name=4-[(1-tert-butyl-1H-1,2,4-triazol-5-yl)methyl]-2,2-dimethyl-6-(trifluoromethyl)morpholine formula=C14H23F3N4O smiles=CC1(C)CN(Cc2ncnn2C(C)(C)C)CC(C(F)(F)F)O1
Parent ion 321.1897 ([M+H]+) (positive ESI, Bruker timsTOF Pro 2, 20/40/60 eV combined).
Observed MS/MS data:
peak_mz = 84.082; 136.088; 140.032; 182.079; 183.087; 196.095; 265.128; 321.190
rel. int. = 14.0; 3.9; 2.6; 3.7; 7.9; 54.2; 100.0; 7.7
ann = C5H10N+; -; C4H5F3NO+; C7H11F3NO+; -; C8H13F3NO+; C10H16F3N4O+; C14H24F3N4O+
